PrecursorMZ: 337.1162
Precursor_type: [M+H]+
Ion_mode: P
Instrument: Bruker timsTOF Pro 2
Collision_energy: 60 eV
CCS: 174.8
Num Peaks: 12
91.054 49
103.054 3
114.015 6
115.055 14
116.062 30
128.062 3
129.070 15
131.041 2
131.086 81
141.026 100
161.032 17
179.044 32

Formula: C17H15F3N2O2
Smiles: O=C(Cc1ccc2c(c1)CCC2)Nc1cc(C(F)(F)F)c[nH]c1=O
Name: 2-(2,3-dihydro-1H-inden-5-yl)-N-[2-oxo-5-(trifluoromethyl)-1,2-dihydropyridin-3-yl]acetamide
